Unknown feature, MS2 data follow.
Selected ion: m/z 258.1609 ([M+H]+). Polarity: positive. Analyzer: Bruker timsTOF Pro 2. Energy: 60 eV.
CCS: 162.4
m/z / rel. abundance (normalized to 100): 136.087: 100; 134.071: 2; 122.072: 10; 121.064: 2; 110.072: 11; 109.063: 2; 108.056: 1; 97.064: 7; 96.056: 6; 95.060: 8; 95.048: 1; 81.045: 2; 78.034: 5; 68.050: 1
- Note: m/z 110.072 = C5H8N3+
- Neutral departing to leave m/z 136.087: C8H10O
- Write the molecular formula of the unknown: C15H19N3O
- Contained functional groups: benzene ring
- Structure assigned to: 3-[(2-ethylphenoxy)methyl]-5H,6H,7H,8H-[1,2,4]triazolo[4,3-a]pyridine
- Assigned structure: CCc1ccccc1OCc1nnc2n1CCCC2
